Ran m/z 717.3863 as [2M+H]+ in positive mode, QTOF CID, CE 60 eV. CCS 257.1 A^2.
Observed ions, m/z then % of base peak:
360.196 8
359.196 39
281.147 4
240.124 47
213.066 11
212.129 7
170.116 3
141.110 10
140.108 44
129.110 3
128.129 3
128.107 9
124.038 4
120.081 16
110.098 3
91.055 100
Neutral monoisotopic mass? 358.1893. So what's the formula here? C20H26N2O4. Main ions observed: 359.196 C20H27N2O4+; 240.124 C12H18NO4+; 140.108 C8H14NO+; 120.081 C8H10N+; 91.055 C7H7+. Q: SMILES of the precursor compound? O=C(O)CCC1CCCN(C(=O)C2CC(=O)N(Cc3ccccc3)C2)C1.
